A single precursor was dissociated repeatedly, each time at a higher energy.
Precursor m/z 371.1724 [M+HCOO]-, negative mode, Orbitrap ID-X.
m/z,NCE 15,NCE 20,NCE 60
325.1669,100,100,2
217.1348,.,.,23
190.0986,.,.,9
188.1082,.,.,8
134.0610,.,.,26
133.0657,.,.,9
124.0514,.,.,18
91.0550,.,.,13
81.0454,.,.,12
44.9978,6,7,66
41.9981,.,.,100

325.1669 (C18H21N4O2-) rules the low-energy spectrum, and 41.9981 (CNO-) rules the high-energy one.
FORMULA: C18H22N4O2
SMILES: Cc1cc(C(=O)N2CCC(NC(=O)c3ccccc3C)CC2)n[nH]1
